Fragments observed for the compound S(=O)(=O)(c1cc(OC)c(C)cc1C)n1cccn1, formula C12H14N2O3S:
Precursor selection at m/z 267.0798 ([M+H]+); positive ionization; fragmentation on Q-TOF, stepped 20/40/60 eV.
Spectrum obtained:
{"mzs": [77.0391, 79.0550, 91.0546, 103.0548, 105.0699, 119.0498, 120.0578, 135.0809, 163.0877, 199.0429],
 "intensities": [20, 10, 45, 17, 17, 3, 11, 100, 5, 4]}
